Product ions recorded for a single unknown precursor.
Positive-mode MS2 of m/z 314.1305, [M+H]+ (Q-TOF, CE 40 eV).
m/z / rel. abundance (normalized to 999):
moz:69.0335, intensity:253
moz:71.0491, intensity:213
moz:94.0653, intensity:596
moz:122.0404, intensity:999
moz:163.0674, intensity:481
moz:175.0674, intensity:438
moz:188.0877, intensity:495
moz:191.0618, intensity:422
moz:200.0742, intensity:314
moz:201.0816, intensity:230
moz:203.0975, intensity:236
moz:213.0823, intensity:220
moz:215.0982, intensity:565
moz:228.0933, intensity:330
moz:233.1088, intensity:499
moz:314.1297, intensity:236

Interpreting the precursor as [M+H]+ gives M = 314.1305 - 1.0073, i.e. 313.1232 Da.
Elemental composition C17H16FN3O2 (+1.8 ppm, RDBE 11), picked from 35 formulas within 10 ppm.
Product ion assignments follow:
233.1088 C13H14FN2O+, loss of C4H3NO
215.0982 C13H12FN2+, loss of C4H5NO2
175.0674 C10H8FN2+, loss of C7H9NO2
163.0674 C9H8FN2+, loss of C8H9NO2
94.0653 C6H8N+, loss of C11H9FN2O2
These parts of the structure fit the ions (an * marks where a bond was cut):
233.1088 *C1CCOC1c1cnn(-c2ccccc2F)c1
175.0674 *C(*)c1cnn(-c2ccccc2F)c1
163.0674 *c1cnn(-c2ccccc2F)c1
These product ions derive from C#CCNC(=O)C1CCOC1c1cnn(-c2ccccc2F)c1, molecular formula C17H16FN3O2.
